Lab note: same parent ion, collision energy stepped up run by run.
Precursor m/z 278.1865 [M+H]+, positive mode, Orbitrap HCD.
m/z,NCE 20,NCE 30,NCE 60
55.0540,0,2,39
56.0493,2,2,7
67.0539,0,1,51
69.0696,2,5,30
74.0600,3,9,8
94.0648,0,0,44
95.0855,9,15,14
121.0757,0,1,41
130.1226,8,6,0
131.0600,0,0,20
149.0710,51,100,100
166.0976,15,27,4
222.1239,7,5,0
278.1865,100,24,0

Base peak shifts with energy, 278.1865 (C15H24N3O2+) first, then 149.0710 (C8H9N2O+) at the top of the ramp.
- Exercise: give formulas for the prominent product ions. 166.0976 C8H12N3O+, 149.0710 C8H9N2O+, 131.0600 C8H7N2+, 121.0757 C7H9N2+, 95.0855 C7H11+, 94.0648 C6H8N+, 69.0696 C5H9+, 67.0539 C5H7+
- Which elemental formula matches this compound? C15H23N3O2
- Which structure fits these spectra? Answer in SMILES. CC(C)c1ncncc1C(=O)NC1CCOC(C)(C)C1
